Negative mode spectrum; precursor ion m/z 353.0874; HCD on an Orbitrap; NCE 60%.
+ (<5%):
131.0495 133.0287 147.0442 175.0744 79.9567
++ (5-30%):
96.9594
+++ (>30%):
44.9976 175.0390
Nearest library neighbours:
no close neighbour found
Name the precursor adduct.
[M+HCOO]-
What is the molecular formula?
C15H16O7
Structure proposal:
Cc1cc(=O)oc2cc(OC3OCC(O)C(O)C3O)ccc12
